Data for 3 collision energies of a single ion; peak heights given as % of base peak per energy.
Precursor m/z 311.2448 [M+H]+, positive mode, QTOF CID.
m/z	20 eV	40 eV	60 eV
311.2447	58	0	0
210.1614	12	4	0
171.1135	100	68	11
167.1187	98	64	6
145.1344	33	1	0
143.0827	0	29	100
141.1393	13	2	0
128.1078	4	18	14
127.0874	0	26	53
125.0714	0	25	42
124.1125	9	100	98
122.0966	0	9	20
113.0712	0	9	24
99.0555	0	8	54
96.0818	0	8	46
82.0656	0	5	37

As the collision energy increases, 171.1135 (C8H15N2O2+) gives way to 143.0827 (C6H11N2O2+) as the dominant ion.
fragments	210.1614 C11H20N3O+, 171.1135 C8H15N2O2+, 167.1187 C9H15N2O+, 145.1344 C7H17N2O+, 143.0827 C6H11N2O2+, 141.1393 C8H17N2+, 128.1078 C7H14NO+, 127.0874 C6H11N2O+
formula	C16H30N4O2
smiles	N(C(=O)NCCN1CCCOCC1)C1CCN(CC=C)CC1
